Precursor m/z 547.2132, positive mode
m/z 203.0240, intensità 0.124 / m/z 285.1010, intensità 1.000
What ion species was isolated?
[2M+Na]+
Exact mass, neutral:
262.1118
MolecularFormula:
C14H15FN2O2
Fragment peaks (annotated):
285.1010 C14H15FN2NaO2+
Name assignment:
2-cyclohexyl-8-fluoro-5-hydroxy-1,2-dihydrophthalazin-1-one
Tentative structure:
O=c1c2c(F)ccc(O)c2cnn1C1CCCCC1
Instrument:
Bruker timsTOF Pro 2
Energy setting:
60 eV
Collision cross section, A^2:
234.7
